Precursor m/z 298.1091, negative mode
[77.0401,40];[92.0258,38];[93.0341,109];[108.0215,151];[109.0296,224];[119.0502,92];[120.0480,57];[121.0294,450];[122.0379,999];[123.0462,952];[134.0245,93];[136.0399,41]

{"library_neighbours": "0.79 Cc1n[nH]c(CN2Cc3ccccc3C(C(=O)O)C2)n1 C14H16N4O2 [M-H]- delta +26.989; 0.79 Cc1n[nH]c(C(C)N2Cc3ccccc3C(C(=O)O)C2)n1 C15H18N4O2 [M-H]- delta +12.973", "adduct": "[M-H]-", "formula": "C17H17NO4", "smiles": "c1(C(=O)O)ccc(CNCc2cccc3c2OCCO3)cc1", "instrument": "Bruker timsTOF Pro 2", "collision_energy": "60 eV", "ccs": "171.3"}
